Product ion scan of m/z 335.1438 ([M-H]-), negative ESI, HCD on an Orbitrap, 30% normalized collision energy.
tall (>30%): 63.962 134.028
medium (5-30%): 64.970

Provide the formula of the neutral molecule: C17H24N2O3S
Annotated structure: O=C(NC(c1ccccc1)C1CCCC1)N1CCS(=O)(=O)CC1
